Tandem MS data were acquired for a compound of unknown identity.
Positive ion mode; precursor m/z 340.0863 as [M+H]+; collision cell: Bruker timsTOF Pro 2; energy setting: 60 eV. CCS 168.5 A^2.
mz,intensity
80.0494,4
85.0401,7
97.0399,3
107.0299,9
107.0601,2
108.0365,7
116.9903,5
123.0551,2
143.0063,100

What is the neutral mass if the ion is [M+H]+? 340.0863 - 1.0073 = 339.0790 Da.
Taking C15H15ClFN3O3 from the 87 candidates at 10 ppm (+1.3 ppm error, RDBE 9).
Identify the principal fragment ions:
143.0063 C7H5ClF+, loss of C8H11N3O3
108.0365 C7H5F+, loss of C8H11ClN3O3
107.0299 C7H4F+, loss of C8H12ClN3O3
85.0401 C3H5N2O+, loss of C12H11ClFNO2
80.0494 C5H6N+, loss of C10H10ClFN2O3
Cleaved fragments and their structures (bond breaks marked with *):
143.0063 *Cc1ccc(F)c(Cl)c1
108.0365 *Cc1ccc(F)c(*)c1
107.0299 *Cc1ccc(F)c(*)c1
85.0401 *Oc1cn[nH]c1
With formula C15H15ClFN3O3, the structure that explains the spectrum is O=C(Cc1ccc(F)c(Cl)c1)NC1COCC1Oc1cn[nH]c1.
